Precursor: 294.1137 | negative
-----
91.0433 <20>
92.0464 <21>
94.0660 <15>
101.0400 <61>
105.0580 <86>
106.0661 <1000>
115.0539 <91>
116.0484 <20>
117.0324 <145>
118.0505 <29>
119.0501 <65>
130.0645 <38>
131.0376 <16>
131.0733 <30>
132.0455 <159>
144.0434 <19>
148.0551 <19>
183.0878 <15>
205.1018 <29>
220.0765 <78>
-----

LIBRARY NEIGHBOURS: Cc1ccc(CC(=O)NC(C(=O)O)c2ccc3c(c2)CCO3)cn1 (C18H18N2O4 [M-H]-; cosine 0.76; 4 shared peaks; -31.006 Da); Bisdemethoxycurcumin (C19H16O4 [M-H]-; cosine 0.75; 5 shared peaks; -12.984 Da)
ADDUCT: [M-H]-
NEUTRAL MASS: 295.1208
FORMULA: C18H17NO3
NAME: 2-methyl-4-(1-phenylcyclopropaneamido)benzoic acid
SMILES: Cc1cc(NC(=O)C2(c3ccccc3)CC2)ccc1C(=O)O
INSTRUMENT: Bruker timsTOF Pro 2
COLLISION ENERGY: 60 eV
CCS: 177.6
